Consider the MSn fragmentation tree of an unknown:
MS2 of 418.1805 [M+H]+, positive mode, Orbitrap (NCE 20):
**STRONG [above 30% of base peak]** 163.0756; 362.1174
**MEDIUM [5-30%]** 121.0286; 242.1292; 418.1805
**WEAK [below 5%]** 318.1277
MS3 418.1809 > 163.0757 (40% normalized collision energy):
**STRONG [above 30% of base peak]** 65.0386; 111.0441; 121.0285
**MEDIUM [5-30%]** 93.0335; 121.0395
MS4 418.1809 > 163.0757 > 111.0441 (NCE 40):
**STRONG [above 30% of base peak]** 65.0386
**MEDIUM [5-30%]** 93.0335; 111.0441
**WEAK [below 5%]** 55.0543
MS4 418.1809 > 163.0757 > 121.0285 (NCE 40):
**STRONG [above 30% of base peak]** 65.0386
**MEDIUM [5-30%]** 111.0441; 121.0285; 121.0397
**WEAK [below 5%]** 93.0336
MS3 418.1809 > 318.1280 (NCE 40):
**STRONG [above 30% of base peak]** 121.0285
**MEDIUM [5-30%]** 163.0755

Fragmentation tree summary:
C21H28N3O4S+ -(C11H17N3O2S)-> C10H11O2+ -(C4H4)-> C6H7O2+
C21H28N3O4S+ -(C11H17N3O2S)-> C10H11O2+ -(C3H6)-> C7H5O2+
C21H28N3O4S+ -(C5H8O2)-> C16H20N3O2S+
FORMULA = C21H27N3O4S
NAME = autogramin-2
SMILES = CC(C)Oc1ccc(C(=O)Nc2nc3c(s2)CN(C(=O)OC(C)(C)C)CC3)cc1
